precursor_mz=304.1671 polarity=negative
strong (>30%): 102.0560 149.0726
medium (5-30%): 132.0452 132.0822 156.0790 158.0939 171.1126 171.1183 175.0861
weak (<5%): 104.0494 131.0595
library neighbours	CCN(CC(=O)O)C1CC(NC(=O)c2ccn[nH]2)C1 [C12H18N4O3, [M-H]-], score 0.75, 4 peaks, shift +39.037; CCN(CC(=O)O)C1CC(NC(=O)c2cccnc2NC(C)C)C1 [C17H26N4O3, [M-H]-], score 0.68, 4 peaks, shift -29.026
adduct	[M-H]-
formula	C16H23N3O3
fragments	175.0861 C10H11N2O-; 171.1126 C8H15N2O2-; 149.0726 C8H9N2O-; 132.0452 C8H6NO-; 102.0560 C4H8NO2-
smiles	CCN(CC(=O)O)C1CC(NC(=O)CCc2ccncc2)C1
instrument	Bruker timsTOF Pro 2
collision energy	40 eV
ccs	173.9
